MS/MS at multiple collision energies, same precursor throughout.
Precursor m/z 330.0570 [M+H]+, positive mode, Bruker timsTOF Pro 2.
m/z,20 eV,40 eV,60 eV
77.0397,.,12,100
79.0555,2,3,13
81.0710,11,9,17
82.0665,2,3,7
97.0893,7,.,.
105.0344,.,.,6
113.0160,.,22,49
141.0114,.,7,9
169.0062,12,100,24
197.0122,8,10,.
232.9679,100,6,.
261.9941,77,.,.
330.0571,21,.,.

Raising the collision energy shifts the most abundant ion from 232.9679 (C8H6ClO4S+) to 77.0397 (C6H5+).
- Formula: C14H16ClNO4S
- SMILES: Cc1c(Cl)cc(S(=O)(=O)N2CC3CC2(C)C3)cc1C(=O)O
